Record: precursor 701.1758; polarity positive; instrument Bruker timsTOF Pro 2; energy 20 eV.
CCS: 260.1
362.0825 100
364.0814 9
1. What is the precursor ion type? [2M+Na]+
2. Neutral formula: C19H17NO3S
3. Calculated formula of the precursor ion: C38H34N2NaO6S2+
4. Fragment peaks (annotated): 362.0825 C19H17NNaO3S+
